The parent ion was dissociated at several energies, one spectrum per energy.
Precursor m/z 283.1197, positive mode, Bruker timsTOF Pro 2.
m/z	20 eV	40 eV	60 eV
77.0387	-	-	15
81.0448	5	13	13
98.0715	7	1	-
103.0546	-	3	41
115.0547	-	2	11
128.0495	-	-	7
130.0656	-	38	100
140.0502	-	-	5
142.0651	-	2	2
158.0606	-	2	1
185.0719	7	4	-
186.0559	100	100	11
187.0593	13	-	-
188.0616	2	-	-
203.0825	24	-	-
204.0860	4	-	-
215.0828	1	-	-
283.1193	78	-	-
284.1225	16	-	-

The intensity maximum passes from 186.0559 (C11H8NO2+) at low energy to 130.0656 (C9H8N+) at high energy.
{"adduct": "[M+H]+", "fragments": "203.0825 C11H11N2O2+; 186.0559 C11H8NO2+; 130.0656 C9H8N+; 81.0448 C4H5N2+; 77.0387 C6H5+", "formula": "C15H14N4O2", "smiles": "c1(O)nc2ccccc2c(C)c1C(=O)NCc1ncc[nH]1"}
